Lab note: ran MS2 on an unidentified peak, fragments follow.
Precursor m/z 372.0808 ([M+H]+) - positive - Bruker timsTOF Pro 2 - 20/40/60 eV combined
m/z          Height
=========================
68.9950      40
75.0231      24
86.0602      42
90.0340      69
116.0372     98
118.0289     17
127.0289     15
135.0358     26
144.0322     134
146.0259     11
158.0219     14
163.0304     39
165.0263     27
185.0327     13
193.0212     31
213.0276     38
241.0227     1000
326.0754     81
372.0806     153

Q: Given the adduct [M+H]+, what is the neutral mass? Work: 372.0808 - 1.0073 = 371.0735 Da.
Candidates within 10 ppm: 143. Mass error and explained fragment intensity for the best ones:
C14H18F4NO2PS +0.9 ppm, 100%
C15H12F3N3O5 +1.7 ppm, 100%
C16H8F3N7O -1.9 ppm, 100%
Tie-break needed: C15H12F3N3O5 = C16H8F3N7O on fragment coverage. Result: C15H12F3N3O5 (+1.7 ppm, RDBE 10).
Taking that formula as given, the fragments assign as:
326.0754 C14H11F3N3O3+, loss of formic acid (or H2O + CO) (CH2O2)
241.0227 C10H4F3N2O2+, loss of C5H9NO3
116.0372 C7H4N2+, loss of C8H9F3NO5
90.0340 C6H4N+, loss of C9H9F3N2O5
86.0602 C4H8NO+, loss of C11H5F3N2O4
Putative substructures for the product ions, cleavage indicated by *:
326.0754 *C1CN(C(=O)c2ccc(-c3noc(C(F)(F)F)n3)cc2)CCO1
241.0227 *C(=O)c1ccc(-c2noc(C(F)(F)F)n2)cc1
86.0602 *C1CN(*)CCO1
Verdict: O=C(O)C1CN(C(=O)c2ccc(-c3noc(C(F)(F)F)n3)cc2)CCO1 (formula C15H12F3N3O5).
